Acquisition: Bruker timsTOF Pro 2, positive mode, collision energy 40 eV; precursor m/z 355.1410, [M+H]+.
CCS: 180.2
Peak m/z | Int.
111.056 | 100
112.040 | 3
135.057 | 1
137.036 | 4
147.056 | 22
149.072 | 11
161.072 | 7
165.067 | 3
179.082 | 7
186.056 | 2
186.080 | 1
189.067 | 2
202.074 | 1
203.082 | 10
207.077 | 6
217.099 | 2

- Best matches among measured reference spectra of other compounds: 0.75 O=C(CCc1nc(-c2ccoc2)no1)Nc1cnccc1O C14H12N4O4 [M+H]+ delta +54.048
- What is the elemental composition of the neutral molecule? C18H18N4O4
- Identify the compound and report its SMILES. COc1ccc(-c2noc(CCCC(=O)Nc3ccncc3O)n2)cc1
